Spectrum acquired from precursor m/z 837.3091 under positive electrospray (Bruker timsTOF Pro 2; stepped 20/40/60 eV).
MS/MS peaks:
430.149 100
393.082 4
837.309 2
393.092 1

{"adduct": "[2M+Na]+", "formula": "C21H21N5O4", "precursor_ion": "C42H42N10NaO8+", "rdbe": "14"}
